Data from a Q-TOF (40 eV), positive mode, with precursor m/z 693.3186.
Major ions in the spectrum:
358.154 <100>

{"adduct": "[2M+Na]+", "neutral_mass": "335.1645", "formula": "C17H22FN3O3"}
